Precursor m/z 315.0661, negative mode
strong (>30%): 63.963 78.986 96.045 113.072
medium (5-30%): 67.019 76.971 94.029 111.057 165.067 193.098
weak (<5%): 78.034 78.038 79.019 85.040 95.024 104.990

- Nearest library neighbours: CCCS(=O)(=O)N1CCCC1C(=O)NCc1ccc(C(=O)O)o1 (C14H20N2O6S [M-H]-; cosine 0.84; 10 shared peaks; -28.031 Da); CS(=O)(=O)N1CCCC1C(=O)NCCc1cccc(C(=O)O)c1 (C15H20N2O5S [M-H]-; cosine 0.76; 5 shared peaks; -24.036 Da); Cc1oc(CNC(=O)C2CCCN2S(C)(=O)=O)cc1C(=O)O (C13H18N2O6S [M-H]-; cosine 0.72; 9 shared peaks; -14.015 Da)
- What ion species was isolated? [M-H]-
- Molecular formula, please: C12H16N2O6S
- Tentative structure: CS(=O)(=O)N1CCCC1C(=O)NCc1ccc(C(=O)O)o1
- Which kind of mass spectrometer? Bruker timsTOF Pro 2
- CE: 60 eV
- Collision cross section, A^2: 167.9
